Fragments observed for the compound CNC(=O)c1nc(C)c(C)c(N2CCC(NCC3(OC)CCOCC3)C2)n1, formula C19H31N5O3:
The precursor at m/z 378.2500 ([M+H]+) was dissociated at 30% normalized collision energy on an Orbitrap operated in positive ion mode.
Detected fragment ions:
72.0803 3 C4H10N+
181.1083 2 C8H13N4O+
205.1083 4 C10H13N4O+
231.1241 2 C12H15N4O+
233.1397 13 C12H17N4O+
250.1661 7 C12H20N5O+
346.2234 100 C18H28N5O2+
378.2500 5 C19H32N5O3+
